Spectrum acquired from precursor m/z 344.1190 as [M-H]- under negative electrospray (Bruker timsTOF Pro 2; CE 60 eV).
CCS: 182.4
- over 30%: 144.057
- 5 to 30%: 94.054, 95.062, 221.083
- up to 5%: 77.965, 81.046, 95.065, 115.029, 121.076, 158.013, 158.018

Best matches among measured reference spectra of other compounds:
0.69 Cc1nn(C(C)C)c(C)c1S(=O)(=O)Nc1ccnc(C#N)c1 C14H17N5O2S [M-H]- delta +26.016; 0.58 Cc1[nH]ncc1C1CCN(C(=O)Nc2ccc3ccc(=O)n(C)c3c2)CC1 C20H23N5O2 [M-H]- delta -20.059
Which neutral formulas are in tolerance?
C16H19N5O2S (+1.0 ppm), C11H22F3N5S2 (-1.7 ppm), C13H17F6N3O (-3.8 ppm), C13H20ClF4N3O (+9.2 ppm); 65 CHNOPSFCl formulas within 10 ppm
Give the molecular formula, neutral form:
C16H19N5O2S
Best-matching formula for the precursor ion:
C16H18N5O2S-
What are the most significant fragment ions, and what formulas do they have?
144.057 C8H6N3-, 95.062 C5H7N2-, 94.054 C5H6N2-
Please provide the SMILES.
Cc1nn(C(C)C)c(C)c1S(=O)(=O)Nc1ccnc2cccnc12
